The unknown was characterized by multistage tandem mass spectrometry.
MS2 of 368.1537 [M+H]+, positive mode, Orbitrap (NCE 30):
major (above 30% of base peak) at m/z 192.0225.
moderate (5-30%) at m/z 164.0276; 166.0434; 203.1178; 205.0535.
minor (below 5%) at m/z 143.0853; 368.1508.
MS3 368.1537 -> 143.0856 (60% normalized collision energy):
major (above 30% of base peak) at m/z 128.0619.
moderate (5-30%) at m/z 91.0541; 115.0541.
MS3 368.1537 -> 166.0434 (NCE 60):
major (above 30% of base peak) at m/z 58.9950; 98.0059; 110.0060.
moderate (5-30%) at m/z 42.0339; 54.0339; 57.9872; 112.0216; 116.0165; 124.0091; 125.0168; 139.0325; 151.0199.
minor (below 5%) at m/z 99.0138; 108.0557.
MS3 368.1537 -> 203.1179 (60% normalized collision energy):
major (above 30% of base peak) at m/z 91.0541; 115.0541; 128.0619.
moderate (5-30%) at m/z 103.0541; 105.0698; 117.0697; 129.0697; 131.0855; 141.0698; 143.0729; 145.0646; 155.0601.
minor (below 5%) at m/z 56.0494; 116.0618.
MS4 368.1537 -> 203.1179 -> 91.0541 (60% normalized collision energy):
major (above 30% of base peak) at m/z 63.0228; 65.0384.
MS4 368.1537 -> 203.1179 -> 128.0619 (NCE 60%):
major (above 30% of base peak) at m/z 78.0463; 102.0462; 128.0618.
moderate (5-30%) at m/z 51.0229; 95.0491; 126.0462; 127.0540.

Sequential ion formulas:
C19H22N5OS+ -(C8H11N5OS)-> C11H11+
C19H22N5OS+ -(C12H14N2O)-> C7H8N3S+
C19H22N5OS+ -(C7H7N3S)-> C12H15N2O+ -(C5H8N2O)-> C7H7+
C19H22N5OS+ -(C7H7N3S)-> C12H15N2O+ -(C2H7N2O)-> C10H8+
What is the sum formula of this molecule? C19H21N5OS
Structure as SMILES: Cn1cc(-c2ncc(C(=O)N3CC(CN)C(c4ccccc4)C3)s2)cn1
